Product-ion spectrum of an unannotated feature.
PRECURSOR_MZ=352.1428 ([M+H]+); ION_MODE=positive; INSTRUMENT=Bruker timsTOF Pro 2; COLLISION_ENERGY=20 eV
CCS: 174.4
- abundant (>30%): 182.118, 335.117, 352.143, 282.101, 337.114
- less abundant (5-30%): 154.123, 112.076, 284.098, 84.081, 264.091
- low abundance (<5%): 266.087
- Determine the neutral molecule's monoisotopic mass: 351.1350
- Best-matching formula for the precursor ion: C17H23ClN3O3+
- What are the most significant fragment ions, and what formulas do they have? 335.117 C17H20ClN2O3+; 282.101 C13H17ClN3O2+; 182.118 C10H16NO2+
- Which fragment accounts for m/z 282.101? C13H17ClN3O2+
- Precursor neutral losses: H3N (ammonia) to 335.117
- Which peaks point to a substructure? 84.081 = tetrahydropyridinium (piperidine type)
- Give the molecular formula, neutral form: C17H22ClN3O3
- Anyone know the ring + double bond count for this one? 8
- Please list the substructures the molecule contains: amide, benzene ring, piperidine, aryl chloride
- Structural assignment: CC(C)C(=O)N1CCCC(C(=O)Nc2ccc(Cl)c(C(N)=O)c2)C1
- Name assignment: N-(3-carbamoyl-4-chlorophenyl)-1-(2-methylpropanoyl)piperidine-3-carboxamide
